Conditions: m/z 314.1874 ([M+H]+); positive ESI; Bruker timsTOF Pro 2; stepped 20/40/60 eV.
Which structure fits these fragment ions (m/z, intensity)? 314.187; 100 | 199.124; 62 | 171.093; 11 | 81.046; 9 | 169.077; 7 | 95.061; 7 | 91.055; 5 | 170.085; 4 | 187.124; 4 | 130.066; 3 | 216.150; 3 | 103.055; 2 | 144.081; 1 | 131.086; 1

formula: C18H23N3O2
smiles: O=C(NCc1nccn1CCCc1ccccc1)C1CCCO1
